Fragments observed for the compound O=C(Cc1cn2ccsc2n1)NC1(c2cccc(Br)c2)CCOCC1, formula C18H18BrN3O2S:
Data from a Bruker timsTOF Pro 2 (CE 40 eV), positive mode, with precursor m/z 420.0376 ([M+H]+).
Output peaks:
- 137.0177 : 100% <C6H5N2S+>
- 182.0388 : 53% <C7H8N3OS+>
- 165.0125 : 38% <C7H5N2OS+>
- 142.0782 : 13% <C11H10+>
- 130.0790 : 12% <C10H10+>
- 168.9653 : 9% <C7H6Br+>
- 116.0623 : 7%
- 210.9922 : 5%
- 239.0045 : 4% <C11H12BrO+>
- 182.9830 : 4%
